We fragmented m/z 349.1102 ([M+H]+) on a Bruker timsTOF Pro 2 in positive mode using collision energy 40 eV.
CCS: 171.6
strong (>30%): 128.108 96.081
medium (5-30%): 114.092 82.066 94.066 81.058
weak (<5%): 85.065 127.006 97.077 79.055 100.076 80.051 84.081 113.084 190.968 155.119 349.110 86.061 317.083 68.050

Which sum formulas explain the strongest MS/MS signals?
128.108 C7H14NO+, 114.092 C6H12NO+, 96.081 C6H10N+, 94.066 C6H8N+, 82.066 C5H8N+
Loss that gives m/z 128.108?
C6H8ClN3O2S
Top-ranked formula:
C13H21ClN4O3S
How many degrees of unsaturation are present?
5
Substructures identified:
methoxy; tertiary amine; aniline nitrogen; sulfonamide; pyridine; pyrrolidine; aryl chloride
Structure, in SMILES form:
COC1CC(CN(C)S(=O)(=O)c2cc(Cl)cnc2N)N(C)C1
